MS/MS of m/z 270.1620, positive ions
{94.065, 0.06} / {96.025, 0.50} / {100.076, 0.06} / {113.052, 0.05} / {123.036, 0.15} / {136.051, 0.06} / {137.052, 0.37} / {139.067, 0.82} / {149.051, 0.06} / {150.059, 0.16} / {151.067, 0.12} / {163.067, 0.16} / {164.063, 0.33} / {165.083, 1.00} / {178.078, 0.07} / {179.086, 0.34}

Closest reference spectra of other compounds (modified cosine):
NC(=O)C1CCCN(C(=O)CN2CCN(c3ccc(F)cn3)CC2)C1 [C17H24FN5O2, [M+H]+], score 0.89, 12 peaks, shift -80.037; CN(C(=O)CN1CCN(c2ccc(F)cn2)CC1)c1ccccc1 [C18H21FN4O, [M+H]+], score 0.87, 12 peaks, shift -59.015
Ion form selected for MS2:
[M+H]+
Candidate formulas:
C15H24ClNO (+0.3 ppm), C13H20FN3O2 (+2.9 ppm), C11H25FNO3P (-3.3 ppm), C13H23N3OS (-5.4 ppm); 11 CHNOPSFCl formulas within 10 ppm
Predicted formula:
C13H20FN3O2
Assign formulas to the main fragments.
165.083 C9H10FN2+, 164.063 C8H7FN3+, 139.067 C7H8FN2+, 137.052 C7H6FN2+, 96.025 C5H3FN+
SMILES:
COC(CN1CCN(c2ccc(F)cn2)CC1)OC
What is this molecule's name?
1-(2,2-dimethoxyethyl)-4-(5-fluoropyridin-2-yl)piperazine
Instrument:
Bruker timsTOF Pro 2
CE:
40 eV
Collision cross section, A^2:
160.4
